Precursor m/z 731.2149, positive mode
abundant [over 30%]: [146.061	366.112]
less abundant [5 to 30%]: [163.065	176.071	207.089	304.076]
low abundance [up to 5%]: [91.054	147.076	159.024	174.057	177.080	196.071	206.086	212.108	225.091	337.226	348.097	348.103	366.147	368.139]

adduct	[2M+H]+
neutral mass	365.1045
formula	C16H19N3O5S
fragments	146.061 C9H8NO+; 91.054 C7H7+
diagnostic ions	91.054 = benzyl/tropylium
groups	carboxylic acid; methoxy; aniline nitrogen; sulfonamide; benzene ring; pyrazole
smiles	COCn1nc(C)c(S(=O)(=O)N2CCc3cccc(C(=O)O)c32)c1C
instrument	Bruker timsTOF Pro 2
collision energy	stepped 20/40/60 eV
ccs	252.8
